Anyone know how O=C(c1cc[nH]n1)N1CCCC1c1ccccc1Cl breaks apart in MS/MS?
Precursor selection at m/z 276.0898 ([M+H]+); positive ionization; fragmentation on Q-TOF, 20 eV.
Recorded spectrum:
95.025 739
112.051 277
124.051 784
129.070 120
130.078 127
164.082 32
165.047 999
182.074 180
276.091 992
